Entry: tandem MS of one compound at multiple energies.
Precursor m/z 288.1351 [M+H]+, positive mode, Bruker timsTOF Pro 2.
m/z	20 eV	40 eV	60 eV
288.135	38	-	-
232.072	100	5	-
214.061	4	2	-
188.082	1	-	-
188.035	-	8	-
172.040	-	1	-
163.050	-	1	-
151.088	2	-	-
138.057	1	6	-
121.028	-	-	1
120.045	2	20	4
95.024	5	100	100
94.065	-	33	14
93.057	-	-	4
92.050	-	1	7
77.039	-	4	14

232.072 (C11H10N3O3+) is most intense at low collision energy but is overtaken by 95.024 (C4H3N2O+) at high collision energy.
FORMULA	C15H17N3O3
SMILES	CC(C)(C)n1cc(C(=O)Nc2ccc(C(=O)O)cc2)cn1
